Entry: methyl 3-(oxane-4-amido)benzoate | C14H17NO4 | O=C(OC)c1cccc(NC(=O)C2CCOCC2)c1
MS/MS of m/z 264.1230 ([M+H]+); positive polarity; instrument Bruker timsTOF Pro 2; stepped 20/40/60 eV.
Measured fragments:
strong (>30%): 85.0659 [C5H9O+] 152.0714 [C8H10NO2+] 232.0975 [C13H14NO3+]
medium (5-30%): 75.0239 [C6H3+] 92.0504 [C6H6N+] 93.0582 [C6H7N+] 103.0185 [C7H3O+] 113.0607 [C6H9O2+] 119.0137 [C7H3O2+] 120.0213 [C7H4O2+] 120.0452 [C7H6NO+] 135.0449 [C8H7O2+] 150.0554 [C8H8NO2+] 178.0510 [C9H8NO3+] 202.0873 [C12H12NO2+] 246.1129 [C14H16NO3+] 264.1237 [C14H18NO4+]
weak (<5%): 67.0552 [C5H7+] 77.0396 [C6H5+]
